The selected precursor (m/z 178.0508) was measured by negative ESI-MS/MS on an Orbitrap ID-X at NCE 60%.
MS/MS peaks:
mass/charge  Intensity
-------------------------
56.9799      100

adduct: [M-H]-
neutral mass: 179.0582
candidate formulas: C7H11F2NS (+0.3 ppm), C9H9NO3 (-0.9 ppm), C4H10ClN5O (+3.8 ppm)
formula: C9H9NO3
